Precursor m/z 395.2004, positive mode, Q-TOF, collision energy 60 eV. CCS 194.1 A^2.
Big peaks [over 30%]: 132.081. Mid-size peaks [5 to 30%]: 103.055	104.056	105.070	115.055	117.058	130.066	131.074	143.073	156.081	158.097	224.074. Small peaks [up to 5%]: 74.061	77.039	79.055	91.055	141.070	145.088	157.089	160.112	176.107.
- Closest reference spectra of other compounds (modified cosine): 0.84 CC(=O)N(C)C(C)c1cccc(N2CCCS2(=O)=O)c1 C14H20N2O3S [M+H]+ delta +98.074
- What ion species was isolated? [M+H]+
- MolecularFormula: C20H30N2O4S
- Indicative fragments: 77.039 = phenyl
- Enter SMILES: N1(c2cccc(C(C)NC3CCOC4(CCOCC4)C3)c2)CCCS1(=O)=O
